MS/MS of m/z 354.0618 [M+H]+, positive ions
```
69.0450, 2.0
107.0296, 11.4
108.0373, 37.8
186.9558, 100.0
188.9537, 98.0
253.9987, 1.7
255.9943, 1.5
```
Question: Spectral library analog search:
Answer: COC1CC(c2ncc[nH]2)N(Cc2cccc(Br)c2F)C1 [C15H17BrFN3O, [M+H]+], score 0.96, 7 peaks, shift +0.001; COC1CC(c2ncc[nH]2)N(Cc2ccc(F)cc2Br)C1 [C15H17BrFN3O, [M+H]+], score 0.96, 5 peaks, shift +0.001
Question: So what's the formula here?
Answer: C15H17BrFN3O
Question: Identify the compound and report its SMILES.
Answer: COC1CC(c2ncc[nH]2)N(Cc2cccc(F)c2Br)C1
Question: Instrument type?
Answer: Bruker timsTOF Pro 2
Question: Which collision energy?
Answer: 60 eV
Question: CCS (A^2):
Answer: 167.7
